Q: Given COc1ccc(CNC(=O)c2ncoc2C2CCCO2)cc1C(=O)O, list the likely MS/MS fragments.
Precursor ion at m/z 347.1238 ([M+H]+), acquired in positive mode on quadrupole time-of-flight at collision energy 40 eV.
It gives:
77.0396	3 (C6H5+)
105.0344	7 (C7H5O+)
133.0293	65 (C8H5O2+)
165.0554	100 (C9H9O3+)
CCS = 177.9
